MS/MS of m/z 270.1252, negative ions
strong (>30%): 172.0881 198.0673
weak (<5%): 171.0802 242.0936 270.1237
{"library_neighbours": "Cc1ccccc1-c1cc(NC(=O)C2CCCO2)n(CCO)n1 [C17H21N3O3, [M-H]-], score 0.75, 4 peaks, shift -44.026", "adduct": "[M-H]-", "neutral_mass": "271.1321", "candidate_formulas": "C8H17N9S (-1.1 ppm), C15H17N3O2 (+1.5 ppm), C13H22NO3P (-4.6 ppm), C10H17F4N3O (+6.3 ppm), C9H22ClN3O4 (+9.6 ppm); 19 CHNOPSFCl formulas within 10 ppm", "formula": "C15H17N3O2", "name": "N-[3-(2-methylphenyl)-1H-pyrazol-5-yl]oxolane-2-carboxamide", "smiles": "Cc1ccccc1-c1cc(NC(=O)C2CCCO2)[nH]n1", "instrument": "Bruker timsTOF Pro 2", "collision_energy": "40 eV", "ccs": "180.7"}
